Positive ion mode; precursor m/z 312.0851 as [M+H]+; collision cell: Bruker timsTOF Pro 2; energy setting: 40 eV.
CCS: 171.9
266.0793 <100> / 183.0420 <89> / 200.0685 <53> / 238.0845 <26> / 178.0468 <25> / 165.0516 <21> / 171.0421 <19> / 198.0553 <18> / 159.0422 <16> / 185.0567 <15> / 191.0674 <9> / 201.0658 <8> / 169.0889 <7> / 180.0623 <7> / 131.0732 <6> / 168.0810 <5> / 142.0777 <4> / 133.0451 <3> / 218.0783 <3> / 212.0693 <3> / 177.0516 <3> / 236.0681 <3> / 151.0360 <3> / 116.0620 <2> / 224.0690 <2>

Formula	C15H12F3NO3
Fragments	266.0793 C14H11F3NO+; 200.0685 C10H9F3N+; 183.0420 C10H6F3+
Groups	carboxylic acid, amide, benzene ring, trifluoromethyl, alkyne
Smiles	O=C(O)C1(C(=O)NCC#Cc2ccc(C(F)(F)F)cc2)CC1
